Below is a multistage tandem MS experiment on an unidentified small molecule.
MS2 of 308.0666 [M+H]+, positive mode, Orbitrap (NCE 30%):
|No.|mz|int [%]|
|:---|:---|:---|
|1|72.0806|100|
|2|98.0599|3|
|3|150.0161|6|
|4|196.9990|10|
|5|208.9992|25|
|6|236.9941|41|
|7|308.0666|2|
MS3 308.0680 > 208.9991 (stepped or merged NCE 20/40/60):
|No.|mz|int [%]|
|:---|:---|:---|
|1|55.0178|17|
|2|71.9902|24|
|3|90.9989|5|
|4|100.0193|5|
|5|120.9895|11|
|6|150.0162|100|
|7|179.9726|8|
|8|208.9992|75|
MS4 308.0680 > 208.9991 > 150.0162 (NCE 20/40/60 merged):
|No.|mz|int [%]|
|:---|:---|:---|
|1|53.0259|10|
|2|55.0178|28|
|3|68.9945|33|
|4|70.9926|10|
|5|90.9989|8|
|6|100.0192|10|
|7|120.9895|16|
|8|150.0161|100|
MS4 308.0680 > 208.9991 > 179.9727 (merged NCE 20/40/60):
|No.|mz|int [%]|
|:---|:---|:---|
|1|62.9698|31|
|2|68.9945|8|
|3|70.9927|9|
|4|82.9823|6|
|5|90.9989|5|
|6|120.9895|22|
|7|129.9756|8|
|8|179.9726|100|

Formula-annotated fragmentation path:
C11H13F3N3O2S+ -(C5H9NO)-> C6H4F3N2OS+ -(CHNS)-> C5H3F3NO+
C11H13F3N3O2S+ -(C5H9NO)-> C6H4F3N2OS+ -(CH3N)-> C5HF3NOS+
FORMULA: C11H12F3N3O2S
SMILES: C1CCN(C(=O)CSc2nc(=O)cc(C(F)(F)F)[nH]2)C1
